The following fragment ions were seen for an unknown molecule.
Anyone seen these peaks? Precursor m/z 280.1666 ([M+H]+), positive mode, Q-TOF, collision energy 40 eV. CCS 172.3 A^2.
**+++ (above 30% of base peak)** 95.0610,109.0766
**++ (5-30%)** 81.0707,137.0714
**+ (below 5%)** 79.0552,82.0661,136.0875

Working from [M+H]+: M = 280.1666 - 1.0073 = 279.1593 Da.
Accurate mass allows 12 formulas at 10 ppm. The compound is C14H21N3O3 (+3.7 ppm, 6 rings plus double bonds).
Observed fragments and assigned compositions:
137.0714 C7H9N2O+, loss of C7H13NO2
136.0875 C7H10N3+, loss of C7H12O3
109.0766 C6H9N2+, loss of C8H13NO3
95.0610 C5H7N2+, loss of C9H15NO3
81.0707 C6H9+, loss of C8H13N3O3
The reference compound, Cn1ccc(CCC(=O)NC2CCC(C(=O)O)CC2)n1, has the formula C14H21N3O3.
